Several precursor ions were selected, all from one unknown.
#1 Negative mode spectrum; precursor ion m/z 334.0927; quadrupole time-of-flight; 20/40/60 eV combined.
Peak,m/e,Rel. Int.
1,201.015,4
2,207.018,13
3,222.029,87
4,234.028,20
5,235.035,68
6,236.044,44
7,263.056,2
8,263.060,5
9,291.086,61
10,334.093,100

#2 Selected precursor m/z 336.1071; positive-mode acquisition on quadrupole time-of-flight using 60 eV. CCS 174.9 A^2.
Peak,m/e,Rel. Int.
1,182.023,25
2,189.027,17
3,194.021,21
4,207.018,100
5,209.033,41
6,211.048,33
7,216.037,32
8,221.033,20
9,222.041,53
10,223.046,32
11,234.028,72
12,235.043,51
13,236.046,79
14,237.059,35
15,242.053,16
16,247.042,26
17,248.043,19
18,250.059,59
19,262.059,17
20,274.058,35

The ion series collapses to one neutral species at 335.1000 from 334.0927 as [M-H]-; 335.0998 from 336.1071 as [M+H]+.
{"formula": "C15H12F3N5O", "fragments": "from the [M+H]+ precursor, 274.058 C14H7F3N3+; 250.059 C12H7F3N3+; 234.028 C11H3F3N3+; 209.033 C10H4F3N2+; 207.018 C10H2F3N2+", "smiles": "N1CCN(c2c(C#N)cnc3c(F)c(F)c(F)cc23)CC1C(N)=O", "name": "4-(3-cyano-6,7,8-trifluoroquinolin-4-yl)piperazine-2-carboxamide"}
